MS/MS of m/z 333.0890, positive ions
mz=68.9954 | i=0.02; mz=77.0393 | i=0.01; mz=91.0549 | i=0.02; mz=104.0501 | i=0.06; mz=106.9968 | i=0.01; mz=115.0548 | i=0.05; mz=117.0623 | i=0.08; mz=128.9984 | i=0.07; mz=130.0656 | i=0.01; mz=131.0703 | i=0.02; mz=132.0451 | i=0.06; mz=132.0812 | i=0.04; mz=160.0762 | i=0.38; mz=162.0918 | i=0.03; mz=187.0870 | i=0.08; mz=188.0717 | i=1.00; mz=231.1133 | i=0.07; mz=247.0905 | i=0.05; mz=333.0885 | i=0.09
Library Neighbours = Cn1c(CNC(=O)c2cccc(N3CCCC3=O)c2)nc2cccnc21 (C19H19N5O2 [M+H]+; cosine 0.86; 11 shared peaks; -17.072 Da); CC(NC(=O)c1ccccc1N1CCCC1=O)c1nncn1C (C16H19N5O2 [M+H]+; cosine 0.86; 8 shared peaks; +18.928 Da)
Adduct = [M+H]+
Formula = C14H15F3N2O2S
Fragments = 247.0905 C13H15N2OS+; 231.1133 C13H15N2O2+; 187.0870 C11H11N2O+; 162.0918 C10H12NO+; 160.0762 C10H10NO+; 132.0812 C9H10N+; 128.9984 C3H4F3S+; 115.0548 C9H7+
Smiles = O=C(NCCSC(F)(F)F)c1cccc(N2CCCC2=O)c1
Instrument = Bruker timsTOF Pro 2
Collision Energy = stepped 20/40/60 eV
